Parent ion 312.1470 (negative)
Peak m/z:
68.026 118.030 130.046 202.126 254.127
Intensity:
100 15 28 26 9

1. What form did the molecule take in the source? [M-H]-
2. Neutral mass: 313.1539
3. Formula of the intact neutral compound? C16H19N5O2
4. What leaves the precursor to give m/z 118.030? C9H14N4O
5. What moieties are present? amide; benzene ring; piperidine
6. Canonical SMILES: O=C(NCc1ccc(C(=O)N2CCCCC2)cc1)c1c[nH]nn1
7. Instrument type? Bruker timsTOF Pro 2
8. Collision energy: 60 eV
9. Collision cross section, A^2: 188.0
